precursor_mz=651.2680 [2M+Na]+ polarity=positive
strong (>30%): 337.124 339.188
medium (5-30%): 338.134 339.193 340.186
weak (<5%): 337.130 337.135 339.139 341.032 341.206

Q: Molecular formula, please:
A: C16H18N4O3
Q: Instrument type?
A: Bruker timsTOF Pro 2
Q: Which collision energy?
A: 20 eV
